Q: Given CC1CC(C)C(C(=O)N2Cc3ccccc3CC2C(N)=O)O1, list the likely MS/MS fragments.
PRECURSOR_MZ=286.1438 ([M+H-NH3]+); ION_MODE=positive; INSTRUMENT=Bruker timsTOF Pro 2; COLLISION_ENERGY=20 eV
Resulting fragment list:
132.081/100 [C9H10N+] 99.081/65 [C6H11O+] 258.149/8 [C16H20NO2+] 230.154/5 [C15H20NO+] 286.145/3 [C17H20NO3+]
